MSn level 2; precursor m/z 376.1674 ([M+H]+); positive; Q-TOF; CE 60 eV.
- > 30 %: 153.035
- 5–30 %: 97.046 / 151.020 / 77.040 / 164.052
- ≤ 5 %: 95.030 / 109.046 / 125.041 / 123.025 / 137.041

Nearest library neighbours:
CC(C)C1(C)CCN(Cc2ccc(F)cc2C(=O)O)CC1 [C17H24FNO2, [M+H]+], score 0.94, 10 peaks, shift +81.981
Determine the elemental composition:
C19H22FN3O4
Which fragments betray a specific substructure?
109.046 = fluorobenzyl
SMILES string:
COC1(c2nc(C3CC3)no2)CCN(Cc2ccc(F)cc2C(=O)O)CC1
